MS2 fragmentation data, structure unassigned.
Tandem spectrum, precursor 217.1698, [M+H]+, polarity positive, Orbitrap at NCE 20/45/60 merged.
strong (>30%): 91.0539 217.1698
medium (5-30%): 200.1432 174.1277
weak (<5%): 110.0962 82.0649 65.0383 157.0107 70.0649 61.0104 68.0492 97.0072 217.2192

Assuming [M+H]+, subtracting the adduct gives 217.1698 - 1.0073 = 216.1625 Da for the neutral.
Note: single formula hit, C14H20N2, err -0.6 ppm, RDBE 6 (window 5 ppm).
Annotated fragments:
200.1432 C14H18N+, loss of ammonia (H3N)
174.1277 C12H16N+, loss of C2H5N
91.0539 C7H7+, loss of C7H14N2; benzyl/tropylium
Substructures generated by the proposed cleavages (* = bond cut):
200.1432 *C1CC2CCC(C1)N2Cc1ccccc1
91.0539 *Cc1ccccc1
Answer: 8-benzyl-8-azabicyclo[3.2.1]octan-3-amine; C14H20N2; NC1CC2CCC(C1)N2Cc1ccccc1
